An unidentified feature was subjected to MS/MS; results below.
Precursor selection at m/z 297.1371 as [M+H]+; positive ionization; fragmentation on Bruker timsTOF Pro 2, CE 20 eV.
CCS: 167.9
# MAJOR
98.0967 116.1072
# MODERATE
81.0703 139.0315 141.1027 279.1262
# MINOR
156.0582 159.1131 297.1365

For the [M+H]+ case the neutral comes to 297.1371 - 1.0073 = 296.1298 Da.
Mass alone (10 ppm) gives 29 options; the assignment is C15H21ClN2O2, error +2.3 ppm, RDBE 6.
Sub-formulas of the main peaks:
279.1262 C15H20ClN2O+, loss of water (H2O)
139.0315 C8H8Cl+, loss of C7H14N2O2
116.1072 C6H14NO+, loss of C9H8ClNO
98.0967 C6H12N+, loss of C9H10ClNO2
81.0703 C6H9+, loss of C9H13ClN2O2
Everything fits CC(NC(=O)NCC1CCCC1O)c1ccccc1Cl, a C15H21ClN2O2 molecule.
